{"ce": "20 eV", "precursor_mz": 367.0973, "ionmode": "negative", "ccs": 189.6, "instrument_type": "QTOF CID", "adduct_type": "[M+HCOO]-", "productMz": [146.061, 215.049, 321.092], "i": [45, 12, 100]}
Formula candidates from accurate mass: C15H18N2O4S (+1.1 ppm), C16H19O5P (+6.5 ppm), C14H21F2O2PS (+7.2 ppm); 68 CHNOPSFCl formulas within 10 ppm
Identify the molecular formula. C15H18N2O4S
Parent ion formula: C16H19N2O6S-
What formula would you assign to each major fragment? 321.092 C15H17N2O4S-; 146.061 C9H8NO-
SMILES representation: O=C(NCc1cc2ccccc2o1)NCC1CCS(=O)(=O)C1
